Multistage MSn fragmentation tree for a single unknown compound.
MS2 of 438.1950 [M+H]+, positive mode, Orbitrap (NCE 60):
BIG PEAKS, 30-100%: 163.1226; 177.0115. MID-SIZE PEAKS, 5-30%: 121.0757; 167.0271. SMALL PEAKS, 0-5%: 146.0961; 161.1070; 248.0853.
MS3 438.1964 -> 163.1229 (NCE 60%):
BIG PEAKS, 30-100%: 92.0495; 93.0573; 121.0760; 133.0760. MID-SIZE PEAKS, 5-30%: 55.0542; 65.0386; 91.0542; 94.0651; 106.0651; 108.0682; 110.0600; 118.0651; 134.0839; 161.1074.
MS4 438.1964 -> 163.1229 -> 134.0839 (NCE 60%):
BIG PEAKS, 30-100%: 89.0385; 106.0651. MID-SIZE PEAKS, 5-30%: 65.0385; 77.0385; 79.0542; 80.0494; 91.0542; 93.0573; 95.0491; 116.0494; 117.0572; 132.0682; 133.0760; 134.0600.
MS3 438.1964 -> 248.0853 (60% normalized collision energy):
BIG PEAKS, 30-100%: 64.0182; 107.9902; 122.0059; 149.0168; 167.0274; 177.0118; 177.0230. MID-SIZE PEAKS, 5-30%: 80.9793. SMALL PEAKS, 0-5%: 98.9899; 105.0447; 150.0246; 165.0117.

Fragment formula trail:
C23H28N5O2S+ -(C13H13N3O2S)-> C10H15N2+ -(C2H5)-> C8H10N2+
C23H28N5O2S+ -(C11H14N2O)-> C12H14N3OS+
formula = C23H27N5O2S
smiles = CCCC(NC(=O)c1cnc2snc(C)c2c1)C(=O)Nc1cccc(N2CCCC2)c1
